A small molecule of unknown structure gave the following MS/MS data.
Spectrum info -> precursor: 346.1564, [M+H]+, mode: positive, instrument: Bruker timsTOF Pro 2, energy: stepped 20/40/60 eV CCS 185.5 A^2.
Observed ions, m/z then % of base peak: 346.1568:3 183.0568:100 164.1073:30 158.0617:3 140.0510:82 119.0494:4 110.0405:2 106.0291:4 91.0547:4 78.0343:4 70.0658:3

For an [M+H]+ ion, the uncharged species has mass 346.1564 - 1.0073 = 345.1491 Da.
58 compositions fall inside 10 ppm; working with C18H20FN3O3 (+0.7 ppm; RDBE 10).
Fragments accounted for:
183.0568 C8H8FN2O2+, loss of C10H13NO
164.1073 C10H14NO+, loss of C8H7FN2O2
140.0510 C7H7FNO+, loss of C11H14N2O2
106.0291 C6H4NO+, loss of C12H17FN2O2
78.0343 C5H4N+, loss of C13H17FN2O3
These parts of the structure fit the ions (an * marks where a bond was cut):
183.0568 *C(=O)NCc1nccc(OC)c1F
164.1073 *N1CCC(Oc2ccccc2)C1
140.0510 *Cc1nccc(OC)c1F
106.0291 *c1nccc(OC)c1*
Final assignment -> (3S)-N-[(3-fluoro-4-methoxypyridin-2-yl)methyl]-3-phenoxypyrrolidine-1-carboxamide, C18H20FN3O3, Fc1c(OC)ccnc1CNC(=O)N1CCC(Oc2ccccc2)C1
